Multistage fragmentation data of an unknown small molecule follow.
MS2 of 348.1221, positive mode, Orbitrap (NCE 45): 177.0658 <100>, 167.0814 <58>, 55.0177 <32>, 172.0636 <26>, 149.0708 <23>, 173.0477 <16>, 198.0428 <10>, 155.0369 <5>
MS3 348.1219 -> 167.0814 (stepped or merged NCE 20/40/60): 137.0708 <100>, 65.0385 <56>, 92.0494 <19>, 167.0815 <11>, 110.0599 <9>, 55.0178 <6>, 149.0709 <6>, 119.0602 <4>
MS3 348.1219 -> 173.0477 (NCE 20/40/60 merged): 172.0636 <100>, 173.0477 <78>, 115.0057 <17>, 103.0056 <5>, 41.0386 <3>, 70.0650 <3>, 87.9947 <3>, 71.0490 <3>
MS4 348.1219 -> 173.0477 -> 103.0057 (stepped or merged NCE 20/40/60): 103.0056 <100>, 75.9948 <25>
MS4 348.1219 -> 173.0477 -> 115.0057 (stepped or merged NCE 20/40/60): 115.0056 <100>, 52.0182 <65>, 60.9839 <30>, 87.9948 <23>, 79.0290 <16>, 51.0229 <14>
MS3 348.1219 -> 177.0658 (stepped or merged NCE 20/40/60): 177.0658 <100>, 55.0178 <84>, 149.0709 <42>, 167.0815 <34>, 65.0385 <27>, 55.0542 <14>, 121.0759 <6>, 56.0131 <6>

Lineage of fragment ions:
C16H19ClN5O2+ -(C7H10ClN3)-> C9H9N2O2+
Question: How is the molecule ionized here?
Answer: [M+H]+
Question: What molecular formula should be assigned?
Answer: C16H18ClN5O2
Question: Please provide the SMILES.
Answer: C1CC1c1cc(=O)n(CC(=O)N2CC(Cn3cc(Cl)cn3)C2)cn1
